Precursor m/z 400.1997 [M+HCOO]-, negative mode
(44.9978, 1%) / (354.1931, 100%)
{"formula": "C19H25N5O2", "rdbe": "10", "groups": "amide, alcohol, pyrazole, pyrimidine", "smiles": "Cc1nc(C2CC2)nc(C)c1C(=O)NC1CC(Cn2cccn2)CC1O", "instrument": "Orbitrap ID-X", "collision_energy": "NCE 15%"}
